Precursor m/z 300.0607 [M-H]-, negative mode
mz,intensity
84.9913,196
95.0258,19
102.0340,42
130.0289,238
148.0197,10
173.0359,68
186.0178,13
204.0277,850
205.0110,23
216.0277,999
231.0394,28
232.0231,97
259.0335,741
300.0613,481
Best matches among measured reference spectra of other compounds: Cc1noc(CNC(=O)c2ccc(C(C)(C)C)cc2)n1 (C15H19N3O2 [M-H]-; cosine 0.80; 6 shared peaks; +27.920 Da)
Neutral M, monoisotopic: 301.0674
Elemental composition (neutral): C12H10F3N3O3
Neutral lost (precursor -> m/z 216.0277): C3H4N2O
Enter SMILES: FC(F)(F)Oc1cccc(C(=O)NCc2nc(C)no2)c1
Instrument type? Bruker timsTOF Pro 2
Collision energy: 20 eV
CCS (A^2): 165.7
